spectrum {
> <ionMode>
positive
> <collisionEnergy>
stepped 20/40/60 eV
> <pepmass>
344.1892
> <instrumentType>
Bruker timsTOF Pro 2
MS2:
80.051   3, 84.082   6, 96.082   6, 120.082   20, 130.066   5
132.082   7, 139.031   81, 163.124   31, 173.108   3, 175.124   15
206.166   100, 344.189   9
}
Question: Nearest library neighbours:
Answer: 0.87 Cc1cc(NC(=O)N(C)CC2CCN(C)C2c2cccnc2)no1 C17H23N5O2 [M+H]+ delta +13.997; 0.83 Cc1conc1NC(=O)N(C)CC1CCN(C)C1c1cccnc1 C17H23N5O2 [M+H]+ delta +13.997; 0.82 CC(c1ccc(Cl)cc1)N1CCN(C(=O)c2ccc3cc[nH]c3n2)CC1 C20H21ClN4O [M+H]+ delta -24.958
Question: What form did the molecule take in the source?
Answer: [M+H]+
Question: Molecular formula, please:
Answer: C18H22FN5O
Question: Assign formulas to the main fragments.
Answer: 139.031 C6H4FN2O+, 96.082 C6H10N+, 84.082 C5H10N+
Question: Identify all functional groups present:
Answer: tertiary amine; urea; pyridine; pyrrolidine; aryl fluoride
Question: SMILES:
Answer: CN(CC1CCN(C)C1c1cccnc1)C(=O)Nc1ccncc1F
